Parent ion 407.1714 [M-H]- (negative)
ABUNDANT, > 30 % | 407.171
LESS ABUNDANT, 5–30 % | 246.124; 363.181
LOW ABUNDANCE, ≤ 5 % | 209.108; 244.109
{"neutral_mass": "408.1798", "formula": "C22H24N4O4", "neutral_losses": "CO2 (carbon dioxide) to 363.181", "class": "Organoheterocyclic compounds / Pyridopyrimidines", "smiles": "Cc1cc(C(C)Nc2ccccc2C(=O)O)c2nc(N3CCOCC3)cc(=O)n2c1", "instrument": "Orbitrap ID-X", "collision_energy": "20% (normalized)"}
